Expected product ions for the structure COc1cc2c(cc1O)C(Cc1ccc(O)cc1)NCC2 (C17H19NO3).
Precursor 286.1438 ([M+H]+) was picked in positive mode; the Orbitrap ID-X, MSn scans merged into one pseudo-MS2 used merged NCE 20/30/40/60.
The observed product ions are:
mz 77.0385 intensity 34 / mz 107.0490 intensity 100
mz 115.0541 intensity 62 / mz 137.0597 intensity 41
mz 175.0753 intensity 64 / mz 237.0911 intensity 70
mz 269.1172 intensity 61 / mz 286.1437 intensity 58
